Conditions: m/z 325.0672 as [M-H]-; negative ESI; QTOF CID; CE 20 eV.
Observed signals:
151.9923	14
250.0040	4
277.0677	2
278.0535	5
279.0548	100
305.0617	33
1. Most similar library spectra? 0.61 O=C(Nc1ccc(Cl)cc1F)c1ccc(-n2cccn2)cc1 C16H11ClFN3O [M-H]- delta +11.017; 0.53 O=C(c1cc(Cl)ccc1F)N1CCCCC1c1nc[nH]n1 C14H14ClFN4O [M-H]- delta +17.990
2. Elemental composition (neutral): C14H13ClF2N4O
3. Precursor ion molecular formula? C14H12ClF2N4O-
4. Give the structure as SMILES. c1c(F)c(C(=O)N2CCCCC2c2nc[nH]n2)cc(F)c1Cl
